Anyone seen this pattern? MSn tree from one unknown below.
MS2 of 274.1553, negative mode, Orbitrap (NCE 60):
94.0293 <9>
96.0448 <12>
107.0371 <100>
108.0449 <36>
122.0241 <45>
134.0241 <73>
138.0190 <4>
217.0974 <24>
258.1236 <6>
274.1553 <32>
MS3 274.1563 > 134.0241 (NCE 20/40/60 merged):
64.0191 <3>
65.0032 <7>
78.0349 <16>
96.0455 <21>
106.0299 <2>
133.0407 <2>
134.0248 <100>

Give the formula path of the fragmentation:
C15H20N3O2- -(C8H16N2)-> C7H4NO2-
1. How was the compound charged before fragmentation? [M-H]-
2. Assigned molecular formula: C15H21N3O2
3. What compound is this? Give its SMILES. c1c(O)cncc1CC(=O)N1CC2CN(C)CC2(C)C1
